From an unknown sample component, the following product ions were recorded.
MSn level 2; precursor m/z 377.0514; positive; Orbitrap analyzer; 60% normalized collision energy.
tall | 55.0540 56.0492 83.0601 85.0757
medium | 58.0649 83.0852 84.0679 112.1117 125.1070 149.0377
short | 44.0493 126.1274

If [M+H]+ is correct, the neutral compound is 377.0514 - 1.0073 = 376.0441 Da.
The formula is C14H21BrN2O3S (-4.0 ppm, RDBE 5).
Product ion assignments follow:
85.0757 C4H9N2+, loss of C10H13BrO3S
83.0852 C6H11+, loss of C8H11BrN2O3S
83.0601 C4H7N2+, loss of C10H15BrO3S
56.0492 C3H6N+, loss of C11H16BrNO3S
55.0540 C4H7+, loss of C10H15BrN2O3S
Substructure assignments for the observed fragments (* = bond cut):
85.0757 *N1CCN(*)CC1
83.0852 *C1CCCCC1
83.0601 *N1CCN(*)CC1
Our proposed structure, O=S(=O)(c1ccc(Br)o1)N1CCN(C2CCCCC2)CC1, matches the formula C14H21BrN2O3S.
